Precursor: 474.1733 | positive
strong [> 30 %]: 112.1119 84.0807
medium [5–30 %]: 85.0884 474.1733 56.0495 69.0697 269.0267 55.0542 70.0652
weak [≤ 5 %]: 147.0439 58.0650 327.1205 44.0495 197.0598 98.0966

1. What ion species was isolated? [M+H]+
2. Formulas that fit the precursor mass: C28H27NO4S (-0.1 ppm), C20H28F5NO4S (+0.2 ppm), C18H31ClF2N3O5P (+0.5 ppm), C17H23F3N9O2P (-0.9 ppm), C20H27Cl2F2N7 (-2.7 ppm); 131 CHNOPSFCl formulas within 5 ppm
3. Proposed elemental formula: C28H27NO4S
4. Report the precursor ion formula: C28H28NO4S+
5. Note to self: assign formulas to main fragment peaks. 269.0267 C15H9O3S+, 112.1119 C7H14N+, 85.0884 C5H11N+, 84.0807 C5H10N+, 70.0652 C4H8N+, 69.0697 C5H9+, 56.0495 C3H6N+, 55.0542 C4H7+
6. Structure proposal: c1cc(C(=O)c2c(-c3ccc(O)cc3)sc3cc(O)ccc23)ccc1OCCN1CCCCC1
7. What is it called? raloxifene
8. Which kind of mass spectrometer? Orbitrap ID-X
9. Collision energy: stepped or merged NCE 20/45/60
